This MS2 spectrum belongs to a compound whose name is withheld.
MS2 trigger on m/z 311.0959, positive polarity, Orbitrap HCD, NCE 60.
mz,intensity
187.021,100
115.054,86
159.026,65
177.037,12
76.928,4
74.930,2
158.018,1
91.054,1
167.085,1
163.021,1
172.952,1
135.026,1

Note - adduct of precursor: [M+H]+
Computed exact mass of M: 310.0888
Best-matching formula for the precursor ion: C16H15N4OS+
Key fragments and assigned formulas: 187.021 C11H7OS+; 159.026 C10H7S+
Fragment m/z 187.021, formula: C11H7OS+
Precursor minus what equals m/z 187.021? C5H8N4
Empirical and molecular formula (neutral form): C16H14N4OS
Double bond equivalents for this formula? 12
functional_groups: amide, benzene ring, thiophene
Inferred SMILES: O=C(c1ccc(-c2cccs2)cc1)N1CC(n2ccnn2)C1
